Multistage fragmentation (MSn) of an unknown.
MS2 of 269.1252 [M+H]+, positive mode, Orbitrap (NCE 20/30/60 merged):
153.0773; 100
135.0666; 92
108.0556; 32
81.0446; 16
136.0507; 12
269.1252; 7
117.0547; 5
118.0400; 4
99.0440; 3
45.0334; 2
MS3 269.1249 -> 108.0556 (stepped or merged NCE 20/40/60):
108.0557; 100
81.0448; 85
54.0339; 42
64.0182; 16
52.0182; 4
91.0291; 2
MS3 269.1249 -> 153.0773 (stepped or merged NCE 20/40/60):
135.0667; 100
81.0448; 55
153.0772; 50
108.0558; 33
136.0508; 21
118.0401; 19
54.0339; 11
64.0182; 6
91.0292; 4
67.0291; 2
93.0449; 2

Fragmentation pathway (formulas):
C11H17N4O4+ -(C6H11NO4)-> C5H6N3+
C11H17N4O4+ -(C5H8O3)-> C6H9N4O+
Formula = C11H16N4O4
Class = Imidazodiazepines
Name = pentostatin
Smiles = OCC1OC(n2cnc3c2NC=NCC3O)CC1O
Reported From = Streptomyces antibioticus, Aspergillus nidulans
